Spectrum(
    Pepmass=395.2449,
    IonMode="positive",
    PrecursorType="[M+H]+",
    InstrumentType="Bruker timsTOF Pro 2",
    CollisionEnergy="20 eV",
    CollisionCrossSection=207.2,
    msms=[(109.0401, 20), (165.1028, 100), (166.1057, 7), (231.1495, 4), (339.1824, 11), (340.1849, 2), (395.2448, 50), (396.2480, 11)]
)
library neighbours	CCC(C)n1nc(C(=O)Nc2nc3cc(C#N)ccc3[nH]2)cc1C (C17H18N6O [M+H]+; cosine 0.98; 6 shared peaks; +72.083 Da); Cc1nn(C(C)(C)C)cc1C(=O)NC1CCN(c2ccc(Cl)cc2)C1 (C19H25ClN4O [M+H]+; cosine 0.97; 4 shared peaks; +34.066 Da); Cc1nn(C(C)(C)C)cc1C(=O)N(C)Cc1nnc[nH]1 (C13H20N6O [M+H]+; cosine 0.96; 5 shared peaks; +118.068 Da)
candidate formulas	C23H30N4O2 (+1.9 ppm), C18H36FN2O4P (-5.2 ppm), C22H34O6 (+5.3 ppm), C20H40ClO3P (-6.9 ppm), C11H27F5N10 (+9.1 ppm); 45 CHNOPSFCl formulas within 10 ppm
formula	C23H30N4O2
smiles	COc1ccc2[nH]cc(C3CCN(C(=O)c4cn(C(C)(C)C)nc4C)CC3)c2c1
name	3-[1-(1-tert-butyl-3-methyl-1H-pyrazole-4-carbonyl)piperidin-4-yl]-5-methoxy-1H-indole
